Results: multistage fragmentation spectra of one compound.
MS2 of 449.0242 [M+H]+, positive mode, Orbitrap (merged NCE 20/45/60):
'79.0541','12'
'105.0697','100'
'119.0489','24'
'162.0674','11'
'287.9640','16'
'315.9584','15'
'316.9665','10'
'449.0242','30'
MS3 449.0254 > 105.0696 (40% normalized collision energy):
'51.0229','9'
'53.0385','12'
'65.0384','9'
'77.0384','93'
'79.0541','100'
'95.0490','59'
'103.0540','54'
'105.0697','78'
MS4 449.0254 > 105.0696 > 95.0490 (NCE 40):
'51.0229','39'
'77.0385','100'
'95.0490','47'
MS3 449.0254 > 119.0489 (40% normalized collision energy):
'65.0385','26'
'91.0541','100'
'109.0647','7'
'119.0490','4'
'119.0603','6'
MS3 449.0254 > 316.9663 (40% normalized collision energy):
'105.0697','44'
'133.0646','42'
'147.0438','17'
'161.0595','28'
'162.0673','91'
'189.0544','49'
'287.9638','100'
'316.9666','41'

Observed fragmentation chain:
C20H18IO4+ -(C12H9IO4)-> C8H9+
C20H18IO4+ -(C12H11IO3)-> C8H7O+
C20H18IO4+ -(C9H8O)-> C11H10IO3+
Question: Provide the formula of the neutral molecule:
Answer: C20H17IO4
Question: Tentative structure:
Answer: Cc1ccc(C(=O)COc2ccc3c(C)c(C)c(=O)oc3c2I)cc1
